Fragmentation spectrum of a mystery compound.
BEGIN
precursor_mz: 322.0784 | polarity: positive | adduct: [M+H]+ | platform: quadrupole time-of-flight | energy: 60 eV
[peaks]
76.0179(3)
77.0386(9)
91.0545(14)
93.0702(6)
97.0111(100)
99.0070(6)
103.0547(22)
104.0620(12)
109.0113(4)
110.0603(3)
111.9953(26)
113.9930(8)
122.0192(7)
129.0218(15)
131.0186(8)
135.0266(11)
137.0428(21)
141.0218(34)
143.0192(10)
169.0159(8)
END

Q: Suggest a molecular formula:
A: C15H16ClN3OS
Q: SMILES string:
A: O=C(CN1CCCC1c1cccs1)Nc1ccc(Cl)cn1
Q: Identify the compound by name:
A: N-(5-chloropyridin-2-yl)-2-[2-(thiophen-2-yl)pyrrolidin-1-yl]acetamide
